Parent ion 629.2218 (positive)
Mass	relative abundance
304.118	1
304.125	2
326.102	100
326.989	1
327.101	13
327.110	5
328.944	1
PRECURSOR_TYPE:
[2M+Na]+
Exact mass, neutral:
303.1154
Give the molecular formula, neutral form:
C14H17N5OS
Which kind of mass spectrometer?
Bruker timsTOF Pro 2
Which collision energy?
20 eV
Collision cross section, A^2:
242.2
